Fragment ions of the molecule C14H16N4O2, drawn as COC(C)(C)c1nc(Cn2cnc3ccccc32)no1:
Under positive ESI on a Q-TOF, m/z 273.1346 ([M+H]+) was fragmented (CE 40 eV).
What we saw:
mz,intensity
73.066,28
104.050,21
118.053,445
131.061,416
158.072,999
174.067,46
201.078,120
Collision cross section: 166.7
